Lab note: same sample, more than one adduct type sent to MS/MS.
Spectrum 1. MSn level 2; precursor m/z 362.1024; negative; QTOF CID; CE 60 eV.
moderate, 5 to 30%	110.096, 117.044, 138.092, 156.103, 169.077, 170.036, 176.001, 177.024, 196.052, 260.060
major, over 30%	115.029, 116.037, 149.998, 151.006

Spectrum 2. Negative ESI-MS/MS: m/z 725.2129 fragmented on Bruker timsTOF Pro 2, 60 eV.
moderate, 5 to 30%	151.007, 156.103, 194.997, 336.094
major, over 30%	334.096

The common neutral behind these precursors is 363.1097 from 362.1024 as [M-H]-; 363.1101 from 725.2129 as [2M-H]-.
Formula	C16H18ClN5O3
Fragments	from the [2M-H]- precursor, 156.103 C8H14NO2-
Smiles	O=C(O)CCC1CCCCN1C(=O)c1ccc(-n2cnnn2)cc1Cl
